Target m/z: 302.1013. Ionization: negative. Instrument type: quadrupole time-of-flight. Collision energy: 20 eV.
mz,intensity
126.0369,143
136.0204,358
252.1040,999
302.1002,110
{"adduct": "[M-H]-", "neutral_mass": "303.1082", "candidate_formulas": "C10H22ClNO7 (+0.3 ppm), C14H16F3NO3 (+1.1 ppm), C9H17ClF3N5O (+4.0 ppm), C7H19F2N7S2 (-8.5 ppm); 42 CHNOPSFCl formulas within 10 ppm", "formula": "C14H16F3NO3", "fragments": "252.1040 C13H15FNO3-; 136.0204 C7H3FNO-", "smiles": "O=C(CCC1CCCO1)Nc1ccc(F)cc1OC(F)F"}
